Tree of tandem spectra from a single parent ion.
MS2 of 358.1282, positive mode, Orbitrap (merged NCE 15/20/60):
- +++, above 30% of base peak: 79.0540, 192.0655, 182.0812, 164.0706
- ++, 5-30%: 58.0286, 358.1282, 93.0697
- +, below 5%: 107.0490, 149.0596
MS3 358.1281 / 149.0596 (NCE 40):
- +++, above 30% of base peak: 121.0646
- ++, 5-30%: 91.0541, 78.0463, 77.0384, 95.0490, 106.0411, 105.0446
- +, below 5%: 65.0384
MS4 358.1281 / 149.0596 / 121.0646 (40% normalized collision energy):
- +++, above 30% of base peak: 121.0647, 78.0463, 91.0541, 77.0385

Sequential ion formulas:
C19H20NO6+, minus C10H11NO4 gives C9H9O2+, minus CO gives C8H9O+
Q: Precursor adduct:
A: [M+H]+
Q: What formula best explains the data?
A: C19H19NO6
Q: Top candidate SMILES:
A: COc1ccc(C(=O)COC(=O)CN2C(=O)C3CC=CCC3C2=O)cc1
